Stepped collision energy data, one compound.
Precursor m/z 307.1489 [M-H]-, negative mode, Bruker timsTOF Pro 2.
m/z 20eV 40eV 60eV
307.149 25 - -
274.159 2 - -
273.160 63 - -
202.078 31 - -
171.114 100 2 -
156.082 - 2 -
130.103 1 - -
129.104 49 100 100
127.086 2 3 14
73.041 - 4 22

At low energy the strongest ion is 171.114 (C8H15N2O2-), but at high energy 129.104 (C6H13N2O-) outgrows it.
{"formula": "C16H24N2O2S", "smiles": "C(C)(C)(C)NC(=O)CNC(=O)CSCc1cccc(C)c1", "name": "N-tert-butyl-2-(2-{[(3-methylphenyl)methyl]sulfanyl}acetamido)acetamide"}
